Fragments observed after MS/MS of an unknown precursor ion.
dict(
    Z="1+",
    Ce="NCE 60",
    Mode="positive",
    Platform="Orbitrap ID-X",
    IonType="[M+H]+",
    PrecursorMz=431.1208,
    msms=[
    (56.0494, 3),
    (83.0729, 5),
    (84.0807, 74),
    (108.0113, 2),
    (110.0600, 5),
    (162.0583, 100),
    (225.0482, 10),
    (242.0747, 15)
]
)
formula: C20H22N4O3S2
smiles: CS(=O)(=O)N1CCCCC1C(=O)N(Cc1ccccn1)c1nc2ccccc2s1
